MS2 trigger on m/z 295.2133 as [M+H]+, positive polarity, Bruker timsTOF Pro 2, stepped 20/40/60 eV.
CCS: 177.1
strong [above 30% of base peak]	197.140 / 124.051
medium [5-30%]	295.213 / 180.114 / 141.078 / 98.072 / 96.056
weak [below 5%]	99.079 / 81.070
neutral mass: 294.2056
formula: C15H26N4O2
smiles: CCC(C)n1nc(NC(=O)NC2(C)CCOCC2)cc1C
